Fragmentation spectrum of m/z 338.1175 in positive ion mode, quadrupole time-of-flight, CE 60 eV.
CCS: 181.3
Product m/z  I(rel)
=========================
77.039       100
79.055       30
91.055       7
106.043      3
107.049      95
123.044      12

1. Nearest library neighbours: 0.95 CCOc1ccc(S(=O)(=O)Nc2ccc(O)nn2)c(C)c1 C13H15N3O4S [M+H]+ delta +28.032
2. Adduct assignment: [M+H]+
3. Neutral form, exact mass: 337.1096
4. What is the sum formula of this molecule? C15H19N3O4S
5. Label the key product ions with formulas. 107.049 C7H7O+, 79.055 C6H7+, 77.039 C6H5+
6. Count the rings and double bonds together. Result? 8
7. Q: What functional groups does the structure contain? sulfonamide; benzene ring
8. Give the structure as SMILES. CCOc1ccc(S(=O)(=O)NCc2nc(C3CC3)no2)c(C)c1
